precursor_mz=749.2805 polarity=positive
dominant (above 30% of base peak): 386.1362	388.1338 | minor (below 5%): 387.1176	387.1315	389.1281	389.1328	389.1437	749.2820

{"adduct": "[2M+Na]+", "neutral_mass": "363.1462", "formula": "C17H22ClN5O2", "precursor_ion": "C34H44Cl2N10NaO4+", "instrument": "Bruker timsTOF Pro 2", "collision_energy": "20 eV", "ccs": "259.1"}
